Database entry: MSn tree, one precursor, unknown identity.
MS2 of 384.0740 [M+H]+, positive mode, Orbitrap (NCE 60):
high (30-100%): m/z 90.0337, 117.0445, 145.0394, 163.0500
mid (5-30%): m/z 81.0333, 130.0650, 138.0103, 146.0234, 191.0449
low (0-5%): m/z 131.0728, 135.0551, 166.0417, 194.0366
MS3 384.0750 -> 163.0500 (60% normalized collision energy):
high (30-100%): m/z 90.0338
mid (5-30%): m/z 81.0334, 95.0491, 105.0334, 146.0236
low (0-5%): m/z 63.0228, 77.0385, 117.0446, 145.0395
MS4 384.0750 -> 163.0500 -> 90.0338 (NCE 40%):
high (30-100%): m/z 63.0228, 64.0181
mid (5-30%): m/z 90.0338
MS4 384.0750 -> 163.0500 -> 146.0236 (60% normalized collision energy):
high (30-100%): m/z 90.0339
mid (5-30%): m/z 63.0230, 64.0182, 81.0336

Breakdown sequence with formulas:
C19H15ClN3O4+ -(C11H8ClNO2)-> C8H7N2O2+ -(C2H3NO2)-> C6H4N+
C19H15ClN3O4+ -(C11H8ClNO2)-> C8H7N2O2+ -(H3N)-> C8H4NO2+
FORMULA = C19H14ClN3O4
SMILES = c1ccc(Cl)c(N2CCC(OC(=O)c3n[nH]c(=O)c4ccccc34)C2=O)c1
